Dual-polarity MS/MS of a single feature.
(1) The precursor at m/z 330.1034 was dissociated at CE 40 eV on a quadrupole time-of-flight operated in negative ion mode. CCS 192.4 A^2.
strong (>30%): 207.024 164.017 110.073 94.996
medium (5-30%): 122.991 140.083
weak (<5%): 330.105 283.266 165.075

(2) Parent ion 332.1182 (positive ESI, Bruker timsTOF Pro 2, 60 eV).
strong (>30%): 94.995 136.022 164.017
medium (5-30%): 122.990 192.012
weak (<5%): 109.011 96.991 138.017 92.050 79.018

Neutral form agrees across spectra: 331.1107 from 330.1034 as [M-H]-; 331.1109 from 332.1182 as [M+H]+.
Candidate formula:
C15H17N5O2S
Write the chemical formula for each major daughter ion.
from the [M+H]+ precursor, 192.012 C9H6NO2S+, 164.017 C8H6NOS+, 136.022 C7H6NS+, 79.018 C5H3O+
Structure, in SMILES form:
o1cc(C(=O)NCc2nnc(C(C)C)[nH]2)cc1-c1csc(C)n1
